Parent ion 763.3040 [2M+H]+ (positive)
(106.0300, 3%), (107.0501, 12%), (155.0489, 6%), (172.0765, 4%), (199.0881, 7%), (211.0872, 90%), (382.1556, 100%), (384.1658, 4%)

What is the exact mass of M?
381.1477
Formula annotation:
C24H19N3O2
Which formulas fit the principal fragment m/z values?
382.1556 C24H20N3O2+, 211.0872 C13H11N2O+, 199.0881 C12H11N2O+
Can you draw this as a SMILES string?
O=C(Nc1ccc(CNC(=O)c2cccc3ccccc23)cc1)c1ccncc1
Instrument:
Bruker timsTOF Pro 2
Collision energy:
20/40/60 eV combined
CCS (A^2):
270.4
